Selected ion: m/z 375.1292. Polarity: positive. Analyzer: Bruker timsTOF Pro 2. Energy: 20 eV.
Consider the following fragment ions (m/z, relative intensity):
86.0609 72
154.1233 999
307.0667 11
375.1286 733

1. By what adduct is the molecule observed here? [M+H]+
2. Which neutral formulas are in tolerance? C17H21ClF2N2O3 (+2.8 ppm), C10H23FN6O4S2 (+3.5 ppm), C15H17F3N4O4 (+4.6 ppm); 120 CHNOPSFCl formulas within 10 ppm
3. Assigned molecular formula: C17H21ClF2N2O3
4. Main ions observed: 154.1233 C9H16NO+, 86.0609 C4H8NO+
5. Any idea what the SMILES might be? O=C(Nc1ccc(OC(F)F)c(Cl)c1)C1COCCN1CC1CCC1
